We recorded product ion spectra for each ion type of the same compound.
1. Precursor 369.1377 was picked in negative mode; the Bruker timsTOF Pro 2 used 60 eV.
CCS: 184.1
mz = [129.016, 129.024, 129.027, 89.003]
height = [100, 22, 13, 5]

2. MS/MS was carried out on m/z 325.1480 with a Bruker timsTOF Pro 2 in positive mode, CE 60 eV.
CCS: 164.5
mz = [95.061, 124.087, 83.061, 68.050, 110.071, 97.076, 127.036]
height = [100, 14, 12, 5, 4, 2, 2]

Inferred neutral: 324.1395 from 369.1377 as [M+HCOO]-, 324.1407 from 325.1480 as [M+H]+
Molecular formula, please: C15H18F2N4O2
Main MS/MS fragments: from the [M+HCOO]- precursor, 129.016 C6H3F2O-, 89.003 C6HO-
Structure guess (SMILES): CN(Cc1cnn(C)c1)C(=O)NCCOc1ccc(F)c(F)c1
